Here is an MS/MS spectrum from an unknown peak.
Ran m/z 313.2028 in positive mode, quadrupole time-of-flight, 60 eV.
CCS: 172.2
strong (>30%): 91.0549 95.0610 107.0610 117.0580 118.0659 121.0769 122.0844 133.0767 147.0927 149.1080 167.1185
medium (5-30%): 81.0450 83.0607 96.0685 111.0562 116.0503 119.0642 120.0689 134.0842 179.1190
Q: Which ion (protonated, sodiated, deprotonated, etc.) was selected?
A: [M+H]+
Q: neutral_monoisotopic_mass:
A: 312.1950
Q: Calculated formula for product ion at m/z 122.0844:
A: C7H10N2+
Q: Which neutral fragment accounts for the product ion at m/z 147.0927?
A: C9H14N2O
Q: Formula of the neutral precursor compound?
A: C18H24N4O
Q: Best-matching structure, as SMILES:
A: C1CC1c1cccc(NCC2CCCOC2c2nccn2C)n1
Q: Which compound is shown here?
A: 6-cyclopropyl-N-{[(2R,3S)-2-(1-methyl-1H-imidazol-2-yl)oxan-3-yl]methyl}pyridin-2-amine
